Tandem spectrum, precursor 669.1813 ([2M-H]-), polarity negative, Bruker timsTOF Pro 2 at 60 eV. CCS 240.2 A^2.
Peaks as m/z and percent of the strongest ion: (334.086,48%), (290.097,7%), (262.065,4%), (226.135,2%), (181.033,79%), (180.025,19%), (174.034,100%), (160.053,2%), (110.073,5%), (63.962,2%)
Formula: C15H17N3O4S
Groups: carboxylic acid, sulfonamide, benzene ring, pyrazole
Smiles: CCn1cc(NS(=O)(=O)c2cc(C(=O)O)cc3c2CCC3)cn1
Name: 7-[(1-ethyl-1H-pyrazol-4-yl)sulfamoyl]-2,3-dihydro-1H-indene-5-carboxylic acid
